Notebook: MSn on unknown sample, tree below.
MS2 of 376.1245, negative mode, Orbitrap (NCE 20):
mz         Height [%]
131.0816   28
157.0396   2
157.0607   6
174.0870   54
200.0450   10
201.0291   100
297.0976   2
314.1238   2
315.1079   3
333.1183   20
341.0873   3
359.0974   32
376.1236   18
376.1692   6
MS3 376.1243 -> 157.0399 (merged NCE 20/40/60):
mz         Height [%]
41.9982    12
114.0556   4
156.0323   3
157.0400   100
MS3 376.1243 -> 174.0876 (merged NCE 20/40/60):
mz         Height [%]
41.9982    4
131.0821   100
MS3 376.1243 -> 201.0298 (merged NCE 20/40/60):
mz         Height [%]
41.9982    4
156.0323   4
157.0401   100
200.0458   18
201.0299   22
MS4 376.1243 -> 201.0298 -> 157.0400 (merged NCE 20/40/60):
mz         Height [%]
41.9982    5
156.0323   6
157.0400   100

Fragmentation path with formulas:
C16H18N5O6- -(C7H13N3O5)-> C9H5N2O-
C16H18N5O6- -(C10H6N2O3)-> C6H12N3O3-
C16H18N5O6- -(C6H13N3O3)-> C10H5N2O3- -(CO2)-> C9H5N2O-
In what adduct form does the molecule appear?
[M-H]-
Elemental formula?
C16H19N5O6
Compound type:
Organic acids and derivatives > Carboxylic acids and derivatives
SMILES:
NC(=O)NCCCC(NC(=O)Cn1c(=O)[nH]c2ccccc2c1=O)C(=O)O
